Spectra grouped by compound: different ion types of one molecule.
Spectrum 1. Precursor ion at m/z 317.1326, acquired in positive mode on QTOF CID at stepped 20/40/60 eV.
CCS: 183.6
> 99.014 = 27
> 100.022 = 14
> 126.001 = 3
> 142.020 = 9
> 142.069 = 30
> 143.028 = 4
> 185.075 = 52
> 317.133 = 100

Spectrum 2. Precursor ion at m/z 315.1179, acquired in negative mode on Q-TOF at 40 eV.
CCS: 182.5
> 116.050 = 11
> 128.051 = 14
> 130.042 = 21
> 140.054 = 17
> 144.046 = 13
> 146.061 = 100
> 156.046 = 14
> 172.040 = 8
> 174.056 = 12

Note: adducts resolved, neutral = 316.1253 from 317.1326 as [M+H]+; 316.1252 from 315.1179 as [M-H]-.
formula	C17H20N2O2S
fragments	from the [M+H]+ precursor, 185.075 C8H13N2OS+; 142.069 C7H12NS+; 142.020 C5H6N2OS+; 100.022 C4H6NS+; 99.014 C4H5NS+
smiles	CC(C)Cc1ncc(C(=O)NC2c3ccccc3CC2O)s1
name	N-[(1R,2S)-2-hydroxy-2,3-dihydro-1H-inden-1-yl]-2-(2-methylpropyl)-1,3-thiazole-5-carboxamide
